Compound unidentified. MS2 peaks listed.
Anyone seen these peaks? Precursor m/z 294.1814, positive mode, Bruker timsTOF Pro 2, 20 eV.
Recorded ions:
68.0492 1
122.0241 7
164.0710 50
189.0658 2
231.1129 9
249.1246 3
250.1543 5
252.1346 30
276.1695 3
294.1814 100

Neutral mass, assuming [M+H]+: 294.1814 - 1.0073 = 293.1741 Da.
We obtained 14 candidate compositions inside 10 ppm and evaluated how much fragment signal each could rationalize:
C15H23N3O3 +0.6 ppm, 88%
C8H23N9OS -1.7 ppm, 84%
C10H24ClN7O +3.5 ppm, 88%
Equal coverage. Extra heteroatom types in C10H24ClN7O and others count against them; C15H23N3O3 stands (+0.6 ppm, RDBE 6).
Fragment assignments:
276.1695 C15H22N3O2+, loss of water (H2O)
252.1346 C12H18N3O3+, loss of propene (C3H6)
250.1543 C13H20N3O2+, loss of C2H4O
249.1246 C13H17N2O3+, loss of dimethylamine or ethylamine (C2H7N)
231.1129 C13H15N2O2+, loss of C2H9NO
164.0710 C9H10NO2+, loss of C6H14N2O
122.0241 C6H4NO2+, loss of C9H20N2O
Candidate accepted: CC(C)Oc1cncc(C(=O)N2CC(O)C(N(C)C)C2)c1, C15H23N3O3.
